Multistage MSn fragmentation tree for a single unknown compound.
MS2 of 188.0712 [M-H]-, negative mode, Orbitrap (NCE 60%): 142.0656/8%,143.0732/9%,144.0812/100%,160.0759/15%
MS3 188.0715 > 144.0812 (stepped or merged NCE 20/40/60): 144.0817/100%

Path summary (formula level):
C11H10NO2- -(CO2)-> C10H10N-
- Best-fit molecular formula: C11H11NO2
- Deduced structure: C(=O)(O)c1[nH]c2ccc(C)cc2c1C
